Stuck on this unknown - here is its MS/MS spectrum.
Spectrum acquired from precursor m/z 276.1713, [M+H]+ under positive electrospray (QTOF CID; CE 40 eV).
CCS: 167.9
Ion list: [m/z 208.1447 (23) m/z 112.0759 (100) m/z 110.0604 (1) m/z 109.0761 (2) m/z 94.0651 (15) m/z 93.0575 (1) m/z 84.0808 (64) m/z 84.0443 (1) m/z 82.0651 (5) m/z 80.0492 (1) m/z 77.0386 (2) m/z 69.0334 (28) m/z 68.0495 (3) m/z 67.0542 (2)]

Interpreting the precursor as [M+H]+ gives M = 276.1713 - 1.0073, i.e. 275.1640 Da.
Taking C15H21N3O2 from the 9 candidates at 10 ppm (+2.3 ppm error, RDBE 7).
Taking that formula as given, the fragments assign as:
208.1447 C11H18N3O+, loss of C4H4O
112.0759 C6H10NO+, loss of C9H12N2O
94.0651 C6H8N+, loss of C9H14N2O2
84.0808 C5H10N+, loss of C10H12N2O2; tetrahydropyridinium (piperidine type)
82.0651 C5H8N+, loss of C10H14N2O2
69.0334 C4H5O+, loss of C11H17N3O
Suggested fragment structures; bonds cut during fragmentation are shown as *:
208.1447 *N1CCC(c2nc(C3CCC3)no2)CC1
84.0808 *C1CCN(*)CC1
82.0651 *C1CCN(*)CC1
69.0334 *C(=O)C1CC1
Result: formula C15H21N3O2, SMILES O=C(C1CC1)N1CCC(c2nc(C3CCC3)no2)CC1
